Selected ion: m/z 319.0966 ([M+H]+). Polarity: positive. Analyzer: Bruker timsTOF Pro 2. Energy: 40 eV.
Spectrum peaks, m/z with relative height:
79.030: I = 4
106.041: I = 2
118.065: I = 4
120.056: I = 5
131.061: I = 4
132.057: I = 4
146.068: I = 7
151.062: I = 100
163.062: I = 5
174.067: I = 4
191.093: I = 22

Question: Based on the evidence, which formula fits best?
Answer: C15H15ClN4O2
Question: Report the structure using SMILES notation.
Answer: NC(=O)c1ccc(N2CCC(Oc3cccc(Cl)c3)C2)nn1
